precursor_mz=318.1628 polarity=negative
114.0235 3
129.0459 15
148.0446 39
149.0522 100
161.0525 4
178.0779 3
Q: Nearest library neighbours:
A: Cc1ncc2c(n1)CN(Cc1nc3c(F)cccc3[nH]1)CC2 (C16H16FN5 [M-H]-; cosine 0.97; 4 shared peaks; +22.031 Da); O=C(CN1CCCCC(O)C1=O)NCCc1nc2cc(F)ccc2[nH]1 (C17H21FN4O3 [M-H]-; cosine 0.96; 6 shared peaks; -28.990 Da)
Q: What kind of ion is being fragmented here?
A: [M-H]-
Q: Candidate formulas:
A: C18H26NO2P (-0.1 ppm), C9H24ClF2N7O (+0.6 ppm), C8H24F2N7O2P (+1.1 ppm), C17H22FN3O2 (+1.5 ppm); 22 CHNOPSFCl formulas within 10 ppm
Q: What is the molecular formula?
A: C17H22FN3O2
Q: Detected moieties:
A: amide, benzene ring, imidazole, aryl fluoride
Q: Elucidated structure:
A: CC1(C)CC(C(=O)NCCc2nc3cc(F)ccc3[nH]2)CCO1
Q: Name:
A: N-[2-(5-fluoro-1H-1,3-benzodiazol-2-yl)ethyl]-2,2-dimethyloxane-4-carboxamide
Q: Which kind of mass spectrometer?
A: Bruker timsTOF Pro 2
Q: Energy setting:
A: 60 eV
Q: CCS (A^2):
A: 178.6
